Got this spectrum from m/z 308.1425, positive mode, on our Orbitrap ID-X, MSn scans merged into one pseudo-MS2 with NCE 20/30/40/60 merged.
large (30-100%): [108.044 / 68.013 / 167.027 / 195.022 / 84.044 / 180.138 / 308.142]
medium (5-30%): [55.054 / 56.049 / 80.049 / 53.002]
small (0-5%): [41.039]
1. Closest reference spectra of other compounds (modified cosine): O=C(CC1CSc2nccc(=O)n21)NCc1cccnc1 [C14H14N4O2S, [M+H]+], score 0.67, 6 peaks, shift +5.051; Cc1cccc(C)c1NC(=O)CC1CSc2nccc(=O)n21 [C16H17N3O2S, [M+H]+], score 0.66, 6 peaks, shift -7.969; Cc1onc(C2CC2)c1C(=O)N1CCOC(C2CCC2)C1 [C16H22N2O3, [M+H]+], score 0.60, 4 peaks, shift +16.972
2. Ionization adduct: [M+H]+
3. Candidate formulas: C15H21N3O2S (-0.7 ppm), C23H17N (-2.9 ppm), C10H21F4N3OS (+3.5 ppm); 15 CHNOPSFCl formulas within 5 ppm
4. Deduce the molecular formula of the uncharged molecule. C15H21N3O2S
5. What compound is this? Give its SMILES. O=C(CC1CSc2nccc(=O)n21)NC1CCCCCC1
